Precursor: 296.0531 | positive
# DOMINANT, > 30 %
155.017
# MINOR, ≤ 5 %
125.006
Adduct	[M+H]+
Neutral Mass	295.0449
Formula	C12H13N3O2S2
Fragments	155.017 C7H7O2S+
Smiles	COC(=O)c1csc(CSc2nnc(C3CC3)[nH]2)c1
Instrument	Bruker timsTOF Pro 2
Collision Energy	20 eV
Ccs	164.2
